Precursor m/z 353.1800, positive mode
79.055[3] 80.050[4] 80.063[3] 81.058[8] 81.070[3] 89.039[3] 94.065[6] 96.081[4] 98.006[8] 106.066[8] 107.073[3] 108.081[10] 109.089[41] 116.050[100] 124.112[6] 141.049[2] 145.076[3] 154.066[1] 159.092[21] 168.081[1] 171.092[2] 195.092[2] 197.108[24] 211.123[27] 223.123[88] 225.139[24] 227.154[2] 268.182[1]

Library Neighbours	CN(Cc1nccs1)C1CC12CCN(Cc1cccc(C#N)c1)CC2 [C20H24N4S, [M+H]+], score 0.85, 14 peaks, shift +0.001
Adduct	[M+H]+
Candidate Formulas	C20H24N4S (+1.6 ppm), C15H28O9 (-1.7 ppm), C19H26ClFN2O (+2.7 ppm), C14H26ClF5N2 (+6.4 ppm), C20H29FS2 (+9.2 ppm); 49 CHNOPSFCl formulas within 10 ppm
Formula	C20H24N4S
Precursor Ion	C20H25N4S+
Smiles	CN(Cc1nccs1)C1CC12CCN(Cc1ccc(C#N)cc1)CC2
Instrument	Bruker timsTOF Pro 2
Collision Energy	40 eV
Ccs	183.4
